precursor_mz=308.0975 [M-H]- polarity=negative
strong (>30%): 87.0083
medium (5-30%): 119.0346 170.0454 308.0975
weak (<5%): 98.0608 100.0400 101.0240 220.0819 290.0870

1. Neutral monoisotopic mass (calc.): 309.1060
2. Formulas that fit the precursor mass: C11H18F2N3O3P (-2.0 ppm), C12H18ClF2N3O2 (-2.5 ppm), C13H16FN5OS (-3.8 ppm), C11H19NO9 (-3.9 ppm), C7H15F4N5O4 (-4.0 ppm); 21 CHNOPSFCl formulas within 5 ppm
3. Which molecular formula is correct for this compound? C11H19NO9
4. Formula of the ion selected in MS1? C11H18NO9-
5. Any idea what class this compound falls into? Organic oxygen compounds > Organooxygen compounds > Carbohydrates and carbohydrate conjugates
6. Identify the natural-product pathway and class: Carbohydrates / Aminosugars and aminoglycosides
7. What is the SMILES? CC(=O)NC1C(O)CC(O)(C(=O)O)OC1C(O)C(O)CO
8. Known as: N-acetylneuraminic acid
9. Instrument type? Orbitrap ID-X
10. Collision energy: 15% (normalized)
